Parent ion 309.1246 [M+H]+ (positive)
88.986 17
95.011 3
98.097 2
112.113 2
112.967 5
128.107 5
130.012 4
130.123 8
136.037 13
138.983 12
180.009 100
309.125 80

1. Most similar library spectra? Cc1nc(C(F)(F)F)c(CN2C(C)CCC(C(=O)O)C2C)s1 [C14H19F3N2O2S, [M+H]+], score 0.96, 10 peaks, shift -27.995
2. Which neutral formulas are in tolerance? C13H19F3N2OS (+1.0 ppm), C11H16N8OS (+1.8 ppm), C16H18F2N2S (+4.7 ppm), C8H20N8OS2 (-9.2 ppm); 44 CHNOPSFCl formulas within 10 ppm
3. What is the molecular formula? C13H19F3N2OS
4. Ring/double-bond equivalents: 4
5. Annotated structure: OCC1C(C)CCCN1Cc1sc(C)nc1C(F)(F)F
6. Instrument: Bruker timsTOF Pro 2
7. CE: stepped 20/40/60 eV
8. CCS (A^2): 163.3
